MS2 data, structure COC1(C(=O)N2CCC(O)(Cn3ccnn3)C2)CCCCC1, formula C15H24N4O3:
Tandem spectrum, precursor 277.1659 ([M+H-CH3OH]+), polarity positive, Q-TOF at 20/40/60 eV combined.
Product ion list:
strong (>30%): 109.0652 81.0696 79.0542
medium (5-30%): 277.1671 169.1093 100.0756 82.0647 77.0392
Ion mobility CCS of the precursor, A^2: 162.9
